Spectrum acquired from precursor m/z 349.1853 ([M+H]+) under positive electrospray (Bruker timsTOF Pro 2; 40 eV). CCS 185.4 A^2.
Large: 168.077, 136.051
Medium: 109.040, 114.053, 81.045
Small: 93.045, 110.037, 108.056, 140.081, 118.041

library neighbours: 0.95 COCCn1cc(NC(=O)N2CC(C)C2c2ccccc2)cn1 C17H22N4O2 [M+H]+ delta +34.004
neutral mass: 348.1773
candidate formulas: C15H23F3N4O2 (+2.0 ppm), C12H25ClN8O2 (-2.5 ppm), C10H24ClF3N8 (+4.5 ppm), C17H26F2O5 (+9.2 ppm); 44 CHNOPSFCl formulas within 10 ppm
formula: C15H23F3N4O2
fragments: 168.077 C7H10N3O2+, 136.051 C6H6N3O+, 114.053 C3H7F3N+
smiles: COCCn1cc(NC(=O)N(CCC(F)(F)F)C2CCCC2)cn1
